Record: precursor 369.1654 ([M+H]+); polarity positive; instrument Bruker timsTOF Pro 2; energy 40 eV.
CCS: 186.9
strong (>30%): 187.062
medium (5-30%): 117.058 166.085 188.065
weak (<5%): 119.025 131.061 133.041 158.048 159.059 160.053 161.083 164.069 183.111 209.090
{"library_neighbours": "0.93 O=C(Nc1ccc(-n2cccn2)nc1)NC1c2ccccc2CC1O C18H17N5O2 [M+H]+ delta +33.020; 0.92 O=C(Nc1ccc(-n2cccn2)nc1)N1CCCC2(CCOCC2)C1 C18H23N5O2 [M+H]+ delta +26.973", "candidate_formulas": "C16H19F3N6O (+2.4 ppm), C15H24ClF3N4O (-2.6 ppm), C12H26FN6O2PS (+5.9 ppm), C15H27ClF2N4S (-8.6 ppm); 79 CHNOPSFCl formulas within 10 ppm", "formula": "C16H19F3N6O", "precursor_ion": "C16H20F3N6O+", "smiles": "O=C(NCC1CCN(CC(F)(F)F)C1)Nc1ccc(-n2cccn2)nc1"}
